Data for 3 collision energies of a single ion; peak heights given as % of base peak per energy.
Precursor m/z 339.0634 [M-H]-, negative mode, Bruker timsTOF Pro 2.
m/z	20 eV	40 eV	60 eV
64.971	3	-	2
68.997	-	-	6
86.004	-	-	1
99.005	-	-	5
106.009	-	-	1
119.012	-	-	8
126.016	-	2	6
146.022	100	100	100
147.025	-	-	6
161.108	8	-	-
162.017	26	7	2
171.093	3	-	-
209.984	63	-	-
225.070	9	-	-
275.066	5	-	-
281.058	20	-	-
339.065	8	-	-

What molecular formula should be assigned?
C12H15F3N2O4S
Structural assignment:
CCC(C)N(CC(=O)O)S(=O)(=O)c1cnccc1C(F)(F)F
